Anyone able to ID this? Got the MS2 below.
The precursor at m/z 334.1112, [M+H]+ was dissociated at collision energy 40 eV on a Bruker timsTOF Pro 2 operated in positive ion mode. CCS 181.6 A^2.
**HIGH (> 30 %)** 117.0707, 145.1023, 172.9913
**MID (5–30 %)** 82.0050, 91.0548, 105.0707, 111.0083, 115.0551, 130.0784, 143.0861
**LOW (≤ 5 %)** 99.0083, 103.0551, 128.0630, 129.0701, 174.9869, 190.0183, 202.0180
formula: C17H19NO4S
smiles: CC1C(c2ccccc2)CCN1C(=O)c1ccc(S(C)(=O)=O)o1
